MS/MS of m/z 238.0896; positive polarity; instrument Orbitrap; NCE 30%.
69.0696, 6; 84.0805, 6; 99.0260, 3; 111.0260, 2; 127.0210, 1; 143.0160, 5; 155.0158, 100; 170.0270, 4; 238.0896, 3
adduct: [M+H]+
neutral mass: 237.0823
candidate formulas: C12H15NO2S (-0.1 ppm), C10H9F2N5 (-1.2 ppm), C9H13F2NO4 (+4.5 ppm); 5 CHNOPSFCl formulas within 5 ppm
formula: C12H15NO2S
groups: carboxylic acid, tertiary amine, thiophene
smiles: C1(N2Cc3cc(C(=O)O)sc3C2)CCCC1
